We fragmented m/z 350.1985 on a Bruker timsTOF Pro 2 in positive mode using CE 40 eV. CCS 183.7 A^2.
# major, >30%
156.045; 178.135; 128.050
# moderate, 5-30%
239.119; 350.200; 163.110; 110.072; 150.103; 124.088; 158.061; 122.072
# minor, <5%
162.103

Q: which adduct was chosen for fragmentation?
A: [M+H]+
Q: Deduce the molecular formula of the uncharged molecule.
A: C20H23N5O
Q: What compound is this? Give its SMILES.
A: Cc1cc(N2CCCC(NC(=O)c3cnc4ccccc4c3)C2)n(C)n1
